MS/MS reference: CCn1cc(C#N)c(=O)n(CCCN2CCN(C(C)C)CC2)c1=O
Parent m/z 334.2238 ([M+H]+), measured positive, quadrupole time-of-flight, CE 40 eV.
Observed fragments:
BEGIN PEAKS
(206.093, 100.0%)
(178.062, 58.7%)
(292.178, 7.0%)
(334.225, 5.4%)
(166.062, 4.9%)
(107.024, 3.8%)
(289.154, 3.5%)
(123.019, 3.2%)
END PEAKS
